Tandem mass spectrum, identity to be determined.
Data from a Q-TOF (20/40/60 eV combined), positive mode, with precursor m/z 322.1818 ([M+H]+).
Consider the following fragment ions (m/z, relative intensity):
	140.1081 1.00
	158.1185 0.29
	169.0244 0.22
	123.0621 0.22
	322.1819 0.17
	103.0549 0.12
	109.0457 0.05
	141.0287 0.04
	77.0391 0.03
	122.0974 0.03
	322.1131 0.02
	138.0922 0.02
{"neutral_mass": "321.1740", "formula": "C18H24FNO3", "rdbe": "7", "groups": "carboxylic acid, amide, benzene ring, piperidine, aryl fluoride", "smiles": "CC(CC(=O)N1CCCCC1CCC(=O)O)c1cccc(F)c1"}
